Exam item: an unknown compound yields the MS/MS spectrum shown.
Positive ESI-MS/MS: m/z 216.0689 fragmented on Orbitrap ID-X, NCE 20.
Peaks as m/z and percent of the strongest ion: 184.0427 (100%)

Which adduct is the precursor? [M+H]+
Can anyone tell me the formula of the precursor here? C9H14NO3S+
Which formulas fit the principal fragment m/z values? 184.0427 C8H10NO2S+
Candidate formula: C9H13NO3S
Ring/double-bond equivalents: 4
Which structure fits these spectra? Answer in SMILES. COC(C)(C)c1nc(C)c(C(=O)O)s1
